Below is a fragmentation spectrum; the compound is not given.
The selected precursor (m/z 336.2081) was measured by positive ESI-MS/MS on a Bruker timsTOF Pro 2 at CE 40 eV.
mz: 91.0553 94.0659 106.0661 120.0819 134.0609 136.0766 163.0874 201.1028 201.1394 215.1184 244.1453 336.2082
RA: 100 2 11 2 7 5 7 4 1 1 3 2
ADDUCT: [M+H]+
NEUTRAL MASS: 335.1998
FORMULA: C21H25N3O
GROUPS: amide; tertiary amine; benzene ring; pyridine; pyrrolidine
SMILES: CCc1ccnc(C(=O)N2CC3CN(Cc4ccccc4)CC3C2)c1
